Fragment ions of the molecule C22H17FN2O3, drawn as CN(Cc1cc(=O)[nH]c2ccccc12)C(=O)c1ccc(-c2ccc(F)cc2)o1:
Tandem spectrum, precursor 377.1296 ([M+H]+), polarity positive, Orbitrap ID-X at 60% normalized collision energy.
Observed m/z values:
Peak;Product m/z;INTENSITY
1;123.024;6
2;130.065;40
3;133.045;100
4;146.060;3
5;158.060;6
6;173.071;8
7;187.087;8
8;189.035;39
